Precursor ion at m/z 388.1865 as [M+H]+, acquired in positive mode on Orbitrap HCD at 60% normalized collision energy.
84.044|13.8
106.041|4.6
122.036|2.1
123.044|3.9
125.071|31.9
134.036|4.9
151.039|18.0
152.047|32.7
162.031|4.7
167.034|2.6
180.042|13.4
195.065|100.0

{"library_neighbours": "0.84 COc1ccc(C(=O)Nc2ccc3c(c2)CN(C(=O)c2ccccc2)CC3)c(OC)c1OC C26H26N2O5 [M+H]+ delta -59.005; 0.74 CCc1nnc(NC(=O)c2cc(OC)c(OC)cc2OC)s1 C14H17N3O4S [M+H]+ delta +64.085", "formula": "C20H25N3O5", "smiles": "COc1ccc(C(=O)N2CCC(Oc3cc(C)nc(C)n3)C2)c(OC)c1OC"}
